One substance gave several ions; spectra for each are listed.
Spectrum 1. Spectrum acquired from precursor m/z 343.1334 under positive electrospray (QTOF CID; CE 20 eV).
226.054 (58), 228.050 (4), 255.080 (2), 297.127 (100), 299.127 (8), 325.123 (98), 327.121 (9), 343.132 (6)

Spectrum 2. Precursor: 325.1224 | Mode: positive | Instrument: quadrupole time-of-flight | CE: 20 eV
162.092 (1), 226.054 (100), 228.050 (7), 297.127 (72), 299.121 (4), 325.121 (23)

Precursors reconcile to 342.1261 from 343.1334 as [M+H]+, 342.1257 from 325.1224 as [M+H-H2O]+.
Q: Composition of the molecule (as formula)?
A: C15H22N2O5S
Q: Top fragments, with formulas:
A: from the [M+H]+ precursor, 325.123 C15H21N2O4S+; 297.127 C14H21N2O3S+; 226.054 C10H12NO3S+
Q: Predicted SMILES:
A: CC(C)NS(=O)(=O)c1ccc(C(=O)NCC(C)(C)C(=O)O)cc1
